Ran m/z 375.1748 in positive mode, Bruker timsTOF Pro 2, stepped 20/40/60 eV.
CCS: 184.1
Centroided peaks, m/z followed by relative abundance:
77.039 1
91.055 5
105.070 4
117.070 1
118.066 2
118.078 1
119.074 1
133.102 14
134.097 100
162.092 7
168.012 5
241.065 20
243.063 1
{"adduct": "[M+H]+", "formula": "C20H26N2O3S", "smiles": "Cc1cc(C)c(C)c(S(=O)(=O)NC(C(=O)N(C)C)c2ccccc2)c1C", "name": "N,N-dimethyl-2-phenyl-2-(2,3,5,6-tetramethylbenzenesulfonamido)acetamide"}
